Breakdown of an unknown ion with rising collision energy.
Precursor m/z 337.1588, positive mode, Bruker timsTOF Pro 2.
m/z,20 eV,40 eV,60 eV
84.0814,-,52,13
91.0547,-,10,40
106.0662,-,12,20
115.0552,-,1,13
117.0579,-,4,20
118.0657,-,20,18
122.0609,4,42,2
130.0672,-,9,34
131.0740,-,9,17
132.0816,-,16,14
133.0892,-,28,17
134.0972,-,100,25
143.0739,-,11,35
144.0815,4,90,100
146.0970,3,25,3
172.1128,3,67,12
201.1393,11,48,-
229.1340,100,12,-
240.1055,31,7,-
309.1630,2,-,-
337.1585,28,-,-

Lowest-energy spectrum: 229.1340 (C14H17N2O+) on top. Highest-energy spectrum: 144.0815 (C10H10N+) on top.
- which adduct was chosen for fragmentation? [M+H]+
- Formula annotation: C17H24N2O3S
- Please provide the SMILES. CC(C)S(=O)(=O)Cc1cccc(NC2CCN(C3CC3)C2=O)c1
